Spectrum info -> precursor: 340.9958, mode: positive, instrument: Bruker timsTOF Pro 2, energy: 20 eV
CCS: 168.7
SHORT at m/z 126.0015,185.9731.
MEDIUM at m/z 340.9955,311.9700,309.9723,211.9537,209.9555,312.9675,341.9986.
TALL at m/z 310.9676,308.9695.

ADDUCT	[M+H]+
FORMULA	C13H13BrN2O2S
GROUPS	amide; methoxy; benzene ring; thiazole; aryl bromide
SMILES	COCc1c(Br)cccc1NC(=O)c1scnc1C
